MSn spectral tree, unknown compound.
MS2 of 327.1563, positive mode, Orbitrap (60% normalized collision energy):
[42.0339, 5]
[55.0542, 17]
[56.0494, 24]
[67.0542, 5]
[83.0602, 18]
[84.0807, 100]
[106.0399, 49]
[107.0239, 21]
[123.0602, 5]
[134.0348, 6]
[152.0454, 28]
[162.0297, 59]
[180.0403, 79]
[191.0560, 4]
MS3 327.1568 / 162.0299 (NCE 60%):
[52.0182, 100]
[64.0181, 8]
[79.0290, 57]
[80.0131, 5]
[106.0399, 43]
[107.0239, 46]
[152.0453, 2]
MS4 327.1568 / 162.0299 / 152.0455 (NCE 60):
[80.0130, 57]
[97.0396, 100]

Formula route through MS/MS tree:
C16H19N6O2+, minus C9H15N3 gives C7H4N3O2+
1. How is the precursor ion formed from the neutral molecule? [M+H]+
2. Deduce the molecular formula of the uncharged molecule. C16H18N6O2
3. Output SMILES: Cc1cnn(C2CCN(C(=O)c3ccnc4[nH]c(=O)[nH]c34)CC2)c1
